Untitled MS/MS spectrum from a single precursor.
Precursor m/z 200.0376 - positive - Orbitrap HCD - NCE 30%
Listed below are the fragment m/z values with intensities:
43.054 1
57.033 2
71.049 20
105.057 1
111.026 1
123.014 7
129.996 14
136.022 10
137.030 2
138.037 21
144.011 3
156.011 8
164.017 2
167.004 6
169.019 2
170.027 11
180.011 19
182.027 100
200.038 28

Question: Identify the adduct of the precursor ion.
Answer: [M+H]+
Question: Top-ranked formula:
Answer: C8H9NO3S
Question: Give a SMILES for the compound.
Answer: O1CCCC1c1ncc(C(=O)O)s1
